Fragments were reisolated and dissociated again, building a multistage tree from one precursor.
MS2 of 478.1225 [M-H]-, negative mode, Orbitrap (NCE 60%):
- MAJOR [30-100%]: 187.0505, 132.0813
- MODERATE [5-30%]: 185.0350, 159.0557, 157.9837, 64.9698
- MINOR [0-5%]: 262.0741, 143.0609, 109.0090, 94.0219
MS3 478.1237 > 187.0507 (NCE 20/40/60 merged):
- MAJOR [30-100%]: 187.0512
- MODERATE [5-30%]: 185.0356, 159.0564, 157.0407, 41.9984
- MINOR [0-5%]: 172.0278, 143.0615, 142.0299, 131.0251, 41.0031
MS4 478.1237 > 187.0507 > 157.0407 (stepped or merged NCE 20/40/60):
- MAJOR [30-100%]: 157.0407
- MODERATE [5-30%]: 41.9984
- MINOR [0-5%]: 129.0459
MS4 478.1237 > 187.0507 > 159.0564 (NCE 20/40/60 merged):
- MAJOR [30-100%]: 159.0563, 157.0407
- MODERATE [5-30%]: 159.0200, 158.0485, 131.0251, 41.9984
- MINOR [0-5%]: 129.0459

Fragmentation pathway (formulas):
C25H21FN3O4S- -(C15H14FNO2S)-> C10H7N2O2- -(CH2O)-> C9H5N2O-
C25H21FN3O4S- -(C15H14FNO2S)-> C10H7N2O2- -(CO)-> C9H7N2O-
FORMULA: C25H22FN3O4S
SMILES: CC1Cc2ccccc2N1S(=O)(=O)c1ccc(F)c(C(=O)Nc2ccc3c(c2)CCC(=O)N3)c1
